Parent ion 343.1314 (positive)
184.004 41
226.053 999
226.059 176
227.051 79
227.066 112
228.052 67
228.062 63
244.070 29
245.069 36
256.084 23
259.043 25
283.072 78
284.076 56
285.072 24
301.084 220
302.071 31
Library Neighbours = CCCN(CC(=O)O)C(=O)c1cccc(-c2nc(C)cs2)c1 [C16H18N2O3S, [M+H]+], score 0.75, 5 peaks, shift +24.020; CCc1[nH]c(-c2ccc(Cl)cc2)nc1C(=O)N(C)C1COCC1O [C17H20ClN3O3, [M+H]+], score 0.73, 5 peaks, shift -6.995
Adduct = [M+H]+
Neutral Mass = 342.1249
Formula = C15H22N2O5S
Smiles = CC(C)NS(=O)(=O)c1cccc(C(=O)NCC(=O)OC(C)C)c1
Instrument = Bruker timsTOF Pro 2
Collision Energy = 20 eV
Ccs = 268.8
